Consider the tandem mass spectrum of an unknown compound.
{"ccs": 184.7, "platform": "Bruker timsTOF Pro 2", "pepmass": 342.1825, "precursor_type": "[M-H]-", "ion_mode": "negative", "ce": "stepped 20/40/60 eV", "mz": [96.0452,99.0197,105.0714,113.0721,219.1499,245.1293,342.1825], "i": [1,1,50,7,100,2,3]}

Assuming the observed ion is [M-H]-, M is 342.1825 + 1.0073 = 343.1898 Da.
Got 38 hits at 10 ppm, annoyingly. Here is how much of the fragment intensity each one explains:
C19H25N3O3 +0.5 ppm, 100%
C12H25N9OS -1.5 ppm, 100%
C14H26ClN7O +3.0 ppm, 100%
C13H26N7O2P +3.5 ppm, 100%
C15H21N9O +8.4 ppm, 100%
The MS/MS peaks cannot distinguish C19H25N3O3 from C15H21N9O. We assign C19H25N3O3 (+0.5 ppm error, RDBE 9).
Main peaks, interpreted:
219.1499 C13H19N2O-, loss of C6H5NO2
113.0721 C5H9N2O-, loss of C14H15NO2
105.0714 C8H9-, loss of C11H15N3O3
Cleavage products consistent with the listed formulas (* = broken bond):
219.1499 *NCC(=O)NC(C)(C)Cc1ccccc1C
113.0721 *NCC(=O)NC(*)(C)C
105.0714 *Cc1ccccc1C
Our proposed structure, Cc1ccccc1CC(C)(C)NC(=O)CNC(=O)NCc1ccco1, matches the formula C19H25N3O3.
